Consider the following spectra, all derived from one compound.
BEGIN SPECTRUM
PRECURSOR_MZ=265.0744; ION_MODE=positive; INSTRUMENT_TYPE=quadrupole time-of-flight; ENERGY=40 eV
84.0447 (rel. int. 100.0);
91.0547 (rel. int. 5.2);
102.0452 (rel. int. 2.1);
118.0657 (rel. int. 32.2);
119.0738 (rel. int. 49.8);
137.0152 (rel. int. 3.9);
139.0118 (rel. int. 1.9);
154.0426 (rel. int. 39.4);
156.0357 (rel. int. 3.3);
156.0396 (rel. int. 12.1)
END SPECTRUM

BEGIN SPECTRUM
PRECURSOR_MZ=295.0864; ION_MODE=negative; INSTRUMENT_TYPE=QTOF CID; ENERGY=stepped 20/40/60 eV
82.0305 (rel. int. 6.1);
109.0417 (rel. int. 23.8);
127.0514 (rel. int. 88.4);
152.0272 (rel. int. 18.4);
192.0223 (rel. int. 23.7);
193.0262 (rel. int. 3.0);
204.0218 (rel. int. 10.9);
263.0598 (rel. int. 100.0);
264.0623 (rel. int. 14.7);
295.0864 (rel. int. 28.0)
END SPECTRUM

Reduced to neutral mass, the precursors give 296.0933 from 265.0744 as [M+H-CH3OH]+, 296.0937 from 295.0864 as [M-H]-.
Formula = C14H17ClN2O3
Fragments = from the [M-H]- precursor, 263.0598 C13H12ClN2O2-, 204.0218 C11H7ClNO-, 192.0223 C10H7ClNO-, 152.0272 C8H7ClN-, 127.0514 C5H7N2O2-
Smiles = COC(CNC(=O)C1CCC(=O)N1)c1cccc(Cl)c1
